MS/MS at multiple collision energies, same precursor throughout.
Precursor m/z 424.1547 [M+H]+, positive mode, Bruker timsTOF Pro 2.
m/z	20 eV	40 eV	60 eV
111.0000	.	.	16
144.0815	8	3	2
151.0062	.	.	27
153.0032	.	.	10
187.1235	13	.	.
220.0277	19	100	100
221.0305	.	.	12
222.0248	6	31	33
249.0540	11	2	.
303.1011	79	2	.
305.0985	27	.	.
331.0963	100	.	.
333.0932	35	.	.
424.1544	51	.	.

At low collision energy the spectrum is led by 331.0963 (C16H16ClN4O2+); at high energy, 220.0277 (C10H7ClN3O+) takes over.
Q: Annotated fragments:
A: 331.0963 C16H16ClN4O2+, 303.1011 C15H16ClN4O+, 249.0540 C11H10ClN4O+, 220.0277 C10H7ClN3O+, 187.1235 C12H15N2+, 111.0000 C6H4Cl+
Q: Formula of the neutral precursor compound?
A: C22H22ClN5O2
Q: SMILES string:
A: Cc1nn(-c2cccc(Cl)c2)nc1C(=O)N1CCC(C(=O)Nc2ccccc2)CC1
